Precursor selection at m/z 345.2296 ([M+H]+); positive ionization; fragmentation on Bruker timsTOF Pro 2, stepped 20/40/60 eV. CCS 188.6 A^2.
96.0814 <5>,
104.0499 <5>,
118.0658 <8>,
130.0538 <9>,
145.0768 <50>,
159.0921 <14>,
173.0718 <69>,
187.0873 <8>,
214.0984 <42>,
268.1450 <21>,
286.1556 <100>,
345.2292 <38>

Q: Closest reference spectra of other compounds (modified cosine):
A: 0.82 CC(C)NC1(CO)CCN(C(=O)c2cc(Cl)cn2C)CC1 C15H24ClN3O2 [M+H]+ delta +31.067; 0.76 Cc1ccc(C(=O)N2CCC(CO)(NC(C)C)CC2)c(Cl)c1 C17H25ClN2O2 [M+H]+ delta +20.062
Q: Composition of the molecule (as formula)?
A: C19H28N4O2
Q: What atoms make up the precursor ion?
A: C19H29N4O2+
Q: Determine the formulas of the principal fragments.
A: 286.1556 C16H20N3O2+; 268.1450 C16H18N3O+; 214.0984 C12H12N3O+; 173.0718 C10H9N2O+; 145.0768 C9H9N2+
Q: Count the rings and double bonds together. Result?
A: 8
Q: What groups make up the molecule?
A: amide, alcohol, secondary amine, aniline nitrogen, nitrile, benzene ring, piperidine
Q: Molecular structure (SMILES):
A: CC(C)NC1(CO)CCN(C(=O)c2cc(C#N)cc(N(C)C)c2)CC1
Q: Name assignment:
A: 3-(dimethylamino)-5-[4-(hydroxymethyl)-4-[(propan-2-yl)amino]piperidine-1-carbonyl]benzonitrile
